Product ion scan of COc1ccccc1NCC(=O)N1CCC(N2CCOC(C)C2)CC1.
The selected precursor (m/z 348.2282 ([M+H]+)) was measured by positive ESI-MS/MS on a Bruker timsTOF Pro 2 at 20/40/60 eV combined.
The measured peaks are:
84.0815; 9 / 93.0580; 4 / 102.0923; 3 / 120.0449; 40 / 121.0526; 51 / 136.0761; 100 / 185.1654; 24 / 348.2289; 73
CCS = 176.7
